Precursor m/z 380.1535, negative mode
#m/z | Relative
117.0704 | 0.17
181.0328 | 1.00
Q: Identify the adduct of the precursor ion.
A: [M+HCOO]-
Q: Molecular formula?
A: C18H25NO3S
Q: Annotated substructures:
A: amide; sulfone; benzene ring
Q: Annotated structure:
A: CC1CCC(NC(=O)C2CCS(=O)(=O)c3ccccc32)CC1C
Q: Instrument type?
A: Bruker timsTOF Pro 2
Q: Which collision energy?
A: 40 eV
Q: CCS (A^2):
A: 192.6
